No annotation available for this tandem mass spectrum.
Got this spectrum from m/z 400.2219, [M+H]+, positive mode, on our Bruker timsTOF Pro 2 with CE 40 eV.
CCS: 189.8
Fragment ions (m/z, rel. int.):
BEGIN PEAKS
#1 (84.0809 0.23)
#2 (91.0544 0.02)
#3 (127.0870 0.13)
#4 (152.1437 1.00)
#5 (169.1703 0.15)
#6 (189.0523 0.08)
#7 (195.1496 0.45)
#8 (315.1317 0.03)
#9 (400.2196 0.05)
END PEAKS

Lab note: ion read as [M+H]+, so M = 400.2219 - 1.0073 = 399.2146 Da.
At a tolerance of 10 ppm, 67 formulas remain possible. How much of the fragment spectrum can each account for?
C22H29N3O4 -3.0 ppm, 95%
C20H28F3N3O2 +3.2 ppm, 100%
C18H25N9O2 +3.8 ppm, 100%
C18H33N5OS2 +4.9 ppm, 100%
C23H27F2N3O +6.0 ppm, 100%
Fragment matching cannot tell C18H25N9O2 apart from C20H28F3N3O2; the correct formula is C20H28F3N3O2 (+3.2 ppm, RDBE 7).
MS2 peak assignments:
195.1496 C11H19N2O+, loss of C9H10F3NO
189.0523 C9H8F3O+, loss of C11H21N3O
169.1703 C10H21N2+, loss of C10H8F3NO2
152.1437 C10H18N+, loss of C10H11F3N2O2
127.0870 C6H11N2O+, loss of C14H18F3NO
84.0809 C5H10N+, loss of C15H19F3N2O2; tetrahydropyridinium (piperidine type)
Substructure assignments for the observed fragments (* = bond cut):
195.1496 *C(=O)NC1CCN(C2CCCC2)CC1
189.0523 *Cc1ccccc1OCC(F)(F)F
169.1703 *NC1CCN(C2CCCC2)CC1
152.1437 *C1CCN(C2CCCC2)CC1
Result: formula C20H28F3N3O2, SMILES c1cccc(CNC(=O)NC2CCN(C3CCCC3)CC2)c1OCC(F)(F)F
